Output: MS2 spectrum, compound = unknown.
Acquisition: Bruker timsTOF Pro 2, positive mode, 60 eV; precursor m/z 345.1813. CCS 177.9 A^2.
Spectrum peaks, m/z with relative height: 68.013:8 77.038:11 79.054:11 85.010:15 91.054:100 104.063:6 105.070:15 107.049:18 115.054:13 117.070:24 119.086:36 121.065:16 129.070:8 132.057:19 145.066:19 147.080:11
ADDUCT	[M+H]+
FORMULA	C19H24N2O4
SMILES	CCc1noc(C)c1C(=O)NCc1ccc(OCC2CCCO2)cc1
